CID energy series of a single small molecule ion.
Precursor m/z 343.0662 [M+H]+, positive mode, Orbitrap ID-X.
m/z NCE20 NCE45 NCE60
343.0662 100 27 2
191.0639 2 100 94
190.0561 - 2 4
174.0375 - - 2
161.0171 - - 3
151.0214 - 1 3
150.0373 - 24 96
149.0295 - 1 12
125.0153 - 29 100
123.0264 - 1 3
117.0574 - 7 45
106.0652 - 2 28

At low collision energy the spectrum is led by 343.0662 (C18H16ClN2OS+); at high energy, 125.0153 (C7H6Cl+) takes over.
Annotate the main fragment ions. 191.0639 C10H11N2S+, 125.0153 C7H6Cl+, 117.0574 C8H7N+, 106.0652 C7H8N+. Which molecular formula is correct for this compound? C18H15ClN2OS. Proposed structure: Cc1nc(-c2cccc(NC(=O)Cc3ccc(Cl)cc3)c2)cs1. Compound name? 2-(4-chlorophenyl)-N-[3-(2-methyl-1,3-thiazol-4-yl)phenyl]acetamide.
